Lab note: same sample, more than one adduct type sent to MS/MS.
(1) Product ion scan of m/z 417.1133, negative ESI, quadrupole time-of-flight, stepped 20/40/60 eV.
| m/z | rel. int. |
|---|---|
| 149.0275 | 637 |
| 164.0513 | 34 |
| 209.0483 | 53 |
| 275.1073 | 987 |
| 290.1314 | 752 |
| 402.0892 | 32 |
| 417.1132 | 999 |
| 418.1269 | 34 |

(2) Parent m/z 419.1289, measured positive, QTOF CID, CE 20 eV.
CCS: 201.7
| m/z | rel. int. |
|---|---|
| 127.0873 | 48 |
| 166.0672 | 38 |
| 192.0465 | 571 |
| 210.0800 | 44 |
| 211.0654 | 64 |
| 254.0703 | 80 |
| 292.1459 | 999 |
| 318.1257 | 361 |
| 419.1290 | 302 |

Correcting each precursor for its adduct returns 418.1206 from 417.1133 as [M-H]-, 418.1216 from 419.1289 as [M+H]+.
{"formula": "C20H20ClFN4O3", "fragments": "from the [M-H]- precursor, 402.0892 C19H16ClFN4O3-, 290.1314 C15H17FN3O2-, 164.0513 C9H7FNO-", "smiles": "COc1ccc(F)c2[nH]c(C(=O)NC3CCN(C(=O)c4cc(Cl)c[nH]4)CC3)cc12"}
